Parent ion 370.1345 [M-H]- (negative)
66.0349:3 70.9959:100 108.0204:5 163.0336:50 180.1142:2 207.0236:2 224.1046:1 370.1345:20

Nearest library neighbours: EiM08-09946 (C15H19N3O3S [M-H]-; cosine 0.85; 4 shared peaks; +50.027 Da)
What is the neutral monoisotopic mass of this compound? 371.1416
Assigned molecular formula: C18H21N5O2S
Equivalents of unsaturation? 11
SMILES: c1ccn(-c2nc(C)c(C(=O)Nc3cnn(CC4CCCCO4)c3)s2)c1
Which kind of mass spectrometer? Orbitrap ID-X, MSn scans merged into one pseudo-MS2
Collision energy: merged NCE 20/30/40/60
